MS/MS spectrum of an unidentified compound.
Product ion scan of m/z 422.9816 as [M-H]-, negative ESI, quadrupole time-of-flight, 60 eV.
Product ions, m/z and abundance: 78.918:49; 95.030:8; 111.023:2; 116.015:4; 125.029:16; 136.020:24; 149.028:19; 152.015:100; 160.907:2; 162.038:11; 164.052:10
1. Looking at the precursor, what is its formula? C17H13BrFN2O3S-
2. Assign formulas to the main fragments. 164.052 C9H7FNO-, 152.015 C7H3FNO2-, 136.020 C7H3FNO-, 95.030 C6H4F-, 78.918 Br-
3. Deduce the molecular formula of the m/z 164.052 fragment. C9H7FNO-
4. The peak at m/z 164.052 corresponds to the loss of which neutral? C8H6BrNO2S
5. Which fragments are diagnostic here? 78.918 = bromide
6. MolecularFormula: C17H14BrFN2O3S
7. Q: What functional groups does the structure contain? amide, benzene ring, thiophene, aryl fluoride, aryl bromide, alkyne
8. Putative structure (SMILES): C#CCOc1cc(F)ccc1NC(=O)C(C)NC(=O)c1ccc(Br)s1
